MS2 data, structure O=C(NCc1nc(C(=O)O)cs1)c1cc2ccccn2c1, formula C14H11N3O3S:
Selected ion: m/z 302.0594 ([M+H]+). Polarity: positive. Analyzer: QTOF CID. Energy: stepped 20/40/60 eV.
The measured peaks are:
Big peaks at m/z 116.0507 [C8H6N+], 144.0452 [C9H6NO+].
Mid-size peaks at m/z 89.0399.
